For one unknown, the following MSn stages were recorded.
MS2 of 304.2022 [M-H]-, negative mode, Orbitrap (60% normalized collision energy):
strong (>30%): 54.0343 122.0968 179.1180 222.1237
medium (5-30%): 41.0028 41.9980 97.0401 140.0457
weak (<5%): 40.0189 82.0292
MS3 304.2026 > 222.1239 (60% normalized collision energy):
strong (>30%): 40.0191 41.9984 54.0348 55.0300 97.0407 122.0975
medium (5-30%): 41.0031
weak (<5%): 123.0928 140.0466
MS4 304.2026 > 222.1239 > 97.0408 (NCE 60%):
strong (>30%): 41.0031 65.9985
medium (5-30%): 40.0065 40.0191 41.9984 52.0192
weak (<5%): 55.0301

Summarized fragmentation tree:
C17H26N3O2- -(C6H10)-> C11H16N3O2-
FORMULA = C17H27N3O2
SMILES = CNc1cc(=O)n(C2CCCCC2)c(=O)n1C1CCCCC1
NAME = 1,3-dicyclohexyl-6-(methylamino)-2,4(1H,3H)-pyrimidinedione
